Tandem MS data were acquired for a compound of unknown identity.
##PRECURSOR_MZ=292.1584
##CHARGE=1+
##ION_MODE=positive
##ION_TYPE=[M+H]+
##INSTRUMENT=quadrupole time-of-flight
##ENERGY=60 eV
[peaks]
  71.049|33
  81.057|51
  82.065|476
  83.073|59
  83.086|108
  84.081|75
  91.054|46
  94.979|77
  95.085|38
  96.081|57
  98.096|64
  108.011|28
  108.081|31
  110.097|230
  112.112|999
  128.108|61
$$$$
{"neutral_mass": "291.1504", "fragments": "112.112 C7H14N+, 110.097 C7H12N+, 84.081 C5H10N+, 83.086 C6H11+, 82.065 C5H8N+", "formula": "C13H25NO4S", "rdbe": "2", "smiles": "COCC1CCCN(S(=O)(=O)CC2CCCO2)CC1"}
